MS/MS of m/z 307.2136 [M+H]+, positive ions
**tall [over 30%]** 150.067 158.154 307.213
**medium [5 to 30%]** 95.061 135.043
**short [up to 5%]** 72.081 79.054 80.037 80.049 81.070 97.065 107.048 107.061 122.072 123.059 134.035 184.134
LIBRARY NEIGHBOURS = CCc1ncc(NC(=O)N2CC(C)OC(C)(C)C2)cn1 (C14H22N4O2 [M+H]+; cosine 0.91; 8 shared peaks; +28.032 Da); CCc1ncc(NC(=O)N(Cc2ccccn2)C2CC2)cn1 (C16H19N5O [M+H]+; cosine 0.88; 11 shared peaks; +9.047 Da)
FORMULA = C16H26N4O2
FRAGMENTS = 158.154 C9H20NO+; 150.067 C7H8N3O+; 135.043 C8H7O2+
RDBE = 6
SMILES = CCCN(CC1CCCCO1)C(=O)Nc1cnc(CC)nc1
INSTRUMENT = Bruker timsTOF Pro 2
COLLISION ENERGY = stepped 20/40/60 eV
CCS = 180.1
